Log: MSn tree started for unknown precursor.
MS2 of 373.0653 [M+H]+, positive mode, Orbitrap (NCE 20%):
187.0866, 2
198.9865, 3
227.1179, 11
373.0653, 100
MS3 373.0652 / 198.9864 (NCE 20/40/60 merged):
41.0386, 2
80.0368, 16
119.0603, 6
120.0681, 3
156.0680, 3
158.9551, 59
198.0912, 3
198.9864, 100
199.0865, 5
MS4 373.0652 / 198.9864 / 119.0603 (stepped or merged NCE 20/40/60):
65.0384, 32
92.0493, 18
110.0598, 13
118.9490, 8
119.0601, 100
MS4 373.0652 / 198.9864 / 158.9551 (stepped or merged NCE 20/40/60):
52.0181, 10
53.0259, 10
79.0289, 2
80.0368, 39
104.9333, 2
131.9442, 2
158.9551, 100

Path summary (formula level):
C17H18BrN4O+, minus C10H10N2O gives C7H8BrN2+, minus BrH gives C7H7N2+
C17H18BrN4O+, minus C10H10N2O gives C7H8BrN2+, minus C3H4 gives C4H4BrN2+
Formula: C17H17BrN4O
Smiles: COc1ccc2nccc(N3CC(Cn4cc(Br)cn4)C3)c2c1
